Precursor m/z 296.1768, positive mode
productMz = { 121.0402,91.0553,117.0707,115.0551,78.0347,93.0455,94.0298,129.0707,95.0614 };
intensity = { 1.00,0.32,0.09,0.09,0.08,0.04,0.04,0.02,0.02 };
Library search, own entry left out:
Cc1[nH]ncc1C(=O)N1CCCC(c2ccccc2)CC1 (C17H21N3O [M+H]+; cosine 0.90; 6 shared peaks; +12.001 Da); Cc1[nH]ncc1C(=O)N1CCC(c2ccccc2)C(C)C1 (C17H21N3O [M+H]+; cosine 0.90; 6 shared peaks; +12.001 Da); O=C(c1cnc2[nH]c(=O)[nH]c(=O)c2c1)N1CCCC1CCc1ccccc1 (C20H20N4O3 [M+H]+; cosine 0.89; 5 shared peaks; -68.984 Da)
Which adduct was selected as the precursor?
[M+H]+
What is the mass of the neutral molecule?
295.1685
Formula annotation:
C18H21N3O
Can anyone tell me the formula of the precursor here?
C18H22N3O+
Which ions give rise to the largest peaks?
121.0402 C6H5N2O+; 117.0707 C9H9+; 115.0551 C9H7+; 94.0298 C5H4NO+; 93.0455 C5H5N2+; 91.0553 C7H7+; 78.0347 C5H4N+
Are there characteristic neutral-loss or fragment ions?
91.0553 = benzyl/tropylium
Rings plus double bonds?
10
Give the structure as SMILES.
O=C(Nc1cccnc1)N1CCCCCC1c1ccccc1
Instrument:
Bruker timsTOF Pro 2
CE:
60 eV
